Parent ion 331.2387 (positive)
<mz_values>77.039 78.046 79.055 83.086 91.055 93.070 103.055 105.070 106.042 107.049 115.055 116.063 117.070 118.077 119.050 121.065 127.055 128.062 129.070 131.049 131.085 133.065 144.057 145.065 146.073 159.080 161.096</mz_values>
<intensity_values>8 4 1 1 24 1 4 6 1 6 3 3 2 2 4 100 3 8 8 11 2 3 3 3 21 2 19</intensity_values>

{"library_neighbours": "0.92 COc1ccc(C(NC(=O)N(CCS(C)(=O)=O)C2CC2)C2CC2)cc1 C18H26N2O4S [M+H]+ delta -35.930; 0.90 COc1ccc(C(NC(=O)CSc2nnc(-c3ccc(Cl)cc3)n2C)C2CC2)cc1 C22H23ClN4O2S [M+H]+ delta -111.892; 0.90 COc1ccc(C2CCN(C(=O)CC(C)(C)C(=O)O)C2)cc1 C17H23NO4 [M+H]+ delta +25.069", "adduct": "[M+H]+", "candidate_formulas": "C20H30N2O2 (+2.1 ppm), C17H34N2O2S (-8.1 ppm), C15H28F2N6 (-8.9 ppm), C18H29F3N2 (+9.5 ppm); 13 CHNOPSFCl formulas within 10 ppm", "formula": "C20H30N2O2", "fragments": "146.073 C10H10O+, 121.065 C8H9O+, 91.055 C7H7+", "diagnostic_ions": "91.055 = benzyl/tropylium; 77.039 = phenyl", "groups": "amide; methoxy; tertiary amine; benzene ring; pyrrolidine", "smiles": "C1CCCC(NC(=O)CCN2CCCC2c2ccc(OC)cc2)C1", "instrument": "Bruker timsTOF Pro 2", "collision_energy": "60 eV", "ccs": "185.7"}
